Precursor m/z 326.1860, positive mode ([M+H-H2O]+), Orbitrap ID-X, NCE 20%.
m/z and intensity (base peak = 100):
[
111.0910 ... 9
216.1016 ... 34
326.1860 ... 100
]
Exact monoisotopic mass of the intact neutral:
343.1896
Give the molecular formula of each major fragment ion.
216.1016 C13H14NO2+; 111.0910 C6H11N2+
Which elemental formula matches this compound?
C19H25N3O3
Putative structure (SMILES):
CCOC(=O)C1=C(C)NC2=C(C(=O)CCC2)C1c1cnn(CC)c1C
